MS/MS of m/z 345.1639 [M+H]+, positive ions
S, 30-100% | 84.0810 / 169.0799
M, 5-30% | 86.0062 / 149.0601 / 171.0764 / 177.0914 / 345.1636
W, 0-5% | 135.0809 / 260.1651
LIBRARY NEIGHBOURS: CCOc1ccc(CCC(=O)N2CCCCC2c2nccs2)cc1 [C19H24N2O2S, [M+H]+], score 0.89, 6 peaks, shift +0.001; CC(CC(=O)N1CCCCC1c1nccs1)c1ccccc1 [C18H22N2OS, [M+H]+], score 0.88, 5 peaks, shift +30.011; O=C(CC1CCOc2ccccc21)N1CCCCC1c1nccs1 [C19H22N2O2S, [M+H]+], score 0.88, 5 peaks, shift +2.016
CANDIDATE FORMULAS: C14H27F3N2S2 (-0.4 ppm), C19H24N2O2S (+2.3 ppm), C19H21FN2O3 (+8.7 ppm); 64 CHNOPSFCl formulas within 10 ppm
FORMULA: C19H24N2O2S
SMILES: CCOc1ccccc1CCC(=O)N1CCCCC1c1nccs1
INSTRUMENT: Bruker timsTOF Pro 2
COLLISION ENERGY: 20 eV
CCS: 174.5
